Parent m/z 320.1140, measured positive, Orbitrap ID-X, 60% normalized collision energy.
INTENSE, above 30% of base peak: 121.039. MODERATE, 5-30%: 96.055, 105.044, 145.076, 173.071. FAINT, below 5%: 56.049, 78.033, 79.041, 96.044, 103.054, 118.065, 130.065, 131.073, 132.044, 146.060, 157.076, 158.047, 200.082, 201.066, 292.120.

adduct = [M+H]+
candidate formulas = C9H23ClFN5S2 (-0.1 ppm), C17H13N5O2 (-0.6 ppm), C9H17N7O4S (+1.4 ppm), C11H18ClF4N3O (-2.3 ppm), C11H19Cl2N7 (-3.7 ppm); 28 CHNOPSFCl formulas within 5 ppm
formula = C17H13N5O2
fragments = 173.071 C10H9N2O+; 145.076 C9H9N2+; 79.041 C5H5N+
groups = benzene ring, pyridine, imidazole
smiles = Cc1c[nH]c(=O)n1-c1ccc(-c2nc(-c3cccnc3)no2)cc1
